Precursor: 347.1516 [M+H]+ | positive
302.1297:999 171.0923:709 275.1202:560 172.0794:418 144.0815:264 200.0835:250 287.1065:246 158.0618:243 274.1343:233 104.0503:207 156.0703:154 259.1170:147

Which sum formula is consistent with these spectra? C20H18N4O2
What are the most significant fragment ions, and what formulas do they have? 302.1297 C19H16N3O+, 274.1343 C18H16N3+, 200.0835 C11H10N3O+, 158.0618 C10H8NO+, 104.0503 C7H6N+
Which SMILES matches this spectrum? CC(NC(=O)c1cnnc(-c2ccccc2)c1)(C(N)=O)c1ccccc1
Identified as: 2-phenyl-2-[(6-phenylpyridazin-4-yl)formamido]propanamide
Instrument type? Bruker timsTOF Pro 2
Energy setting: 40 eV
Collision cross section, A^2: 189.7
